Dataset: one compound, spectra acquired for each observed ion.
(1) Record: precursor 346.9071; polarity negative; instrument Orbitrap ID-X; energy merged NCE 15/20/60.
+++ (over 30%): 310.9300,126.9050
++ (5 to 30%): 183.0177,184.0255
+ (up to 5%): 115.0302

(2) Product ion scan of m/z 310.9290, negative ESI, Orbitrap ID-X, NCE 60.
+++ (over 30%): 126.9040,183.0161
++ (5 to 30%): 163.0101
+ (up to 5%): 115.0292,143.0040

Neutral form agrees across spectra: 311.9377 from 346.9071 as [M+Cl]-, 311.9363 from 310.9290 as [M-H]-.
Determine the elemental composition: C8H4F3IN2. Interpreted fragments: from the [M+Cl]- precursor, 310.9300 C8H3F3IN2-; 184.0255 C8H3F3N2-; 183.0177 C8H2F3N2-; 126.9050 I-. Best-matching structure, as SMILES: FC(F)(F)c1ccc2c(I)[nH]nc2c1.
